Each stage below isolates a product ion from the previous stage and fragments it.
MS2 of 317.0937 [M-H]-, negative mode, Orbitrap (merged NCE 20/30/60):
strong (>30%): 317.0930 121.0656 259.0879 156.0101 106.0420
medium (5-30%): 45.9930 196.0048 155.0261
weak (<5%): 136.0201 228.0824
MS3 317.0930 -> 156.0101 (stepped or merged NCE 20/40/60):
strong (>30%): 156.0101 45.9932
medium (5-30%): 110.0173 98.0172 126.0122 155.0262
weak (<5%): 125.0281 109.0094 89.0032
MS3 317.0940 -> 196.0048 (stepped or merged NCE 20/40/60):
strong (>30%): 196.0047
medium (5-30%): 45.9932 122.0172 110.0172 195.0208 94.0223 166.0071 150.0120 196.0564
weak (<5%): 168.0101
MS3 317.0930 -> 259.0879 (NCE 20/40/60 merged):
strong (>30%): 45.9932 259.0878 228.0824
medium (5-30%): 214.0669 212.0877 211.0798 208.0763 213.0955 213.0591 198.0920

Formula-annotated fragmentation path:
C16H14FN2O4- -(C8H11N)-> C8H3FNO4-
C16H14FN2O4- -(C2H2O2)-> C14H12FN2O2-
Question: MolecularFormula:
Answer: C16H15FN2O4
Question: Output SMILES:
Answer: CCc1ccc(OCC(=O)Nc2ccc(F)c([N+](=O)[O-])c2)cc1
